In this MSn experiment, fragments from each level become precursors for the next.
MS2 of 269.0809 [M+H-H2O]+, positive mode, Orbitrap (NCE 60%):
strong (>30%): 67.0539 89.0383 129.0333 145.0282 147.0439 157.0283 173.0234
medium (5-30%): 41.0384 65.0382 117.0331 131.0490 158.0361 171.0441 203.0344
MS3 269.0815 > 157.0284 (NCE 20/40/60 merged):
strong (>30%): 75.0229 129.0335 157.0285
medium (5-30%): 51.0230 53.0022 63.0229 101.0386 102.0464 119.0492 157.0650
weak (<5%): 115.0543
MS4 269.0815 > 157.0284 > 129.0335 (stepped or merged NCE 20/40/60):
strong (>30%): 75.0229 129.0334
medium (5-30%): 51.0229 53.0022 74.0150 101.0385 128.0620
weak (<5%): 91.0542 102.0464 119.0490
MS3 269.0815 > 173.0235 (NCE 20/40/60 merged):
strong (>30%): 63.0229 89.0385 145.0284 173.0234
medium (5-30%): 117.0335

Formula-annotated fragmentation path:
C16H13O4+ -(C6H8O2)-> C10H5O2+ -(CO)-> C9H5O+
C16H13O4+ -(C6H8O)-> C10H5O3+
- Which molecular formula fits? C16H14O5
- What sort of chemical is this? Furanocoumarins
- What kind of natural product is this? Shikimates and Phenylpropanoids > Coumarins
- 2D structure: CC1(C)OC1COc1c2occc2cc2ccc(=O)oc12
- Chemical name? Heraclenin
- Organisms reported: Prangos uloptera, Ammi majus, Stauranthus perforatus, Phebalium filifolium, among others
